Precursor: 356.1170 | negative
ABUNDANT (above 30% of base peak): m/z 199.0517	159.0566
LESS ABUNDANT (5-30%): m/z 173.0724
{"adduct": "[M+Cl]-", "neutral_mass": "321.1477", "formula": "C19H19N3O2", "fragments": "199.0517 C11H7N2O2-, 173.0724 C10H9N2O-, 159.0566 C9H7N2O-", "smiles": "CCc1ccccc1NC(=O)COc1nc(C)nc2ccccc12", "instrument": "Orbitrap ID-X", "collision_energy": "60% (normalized)"}
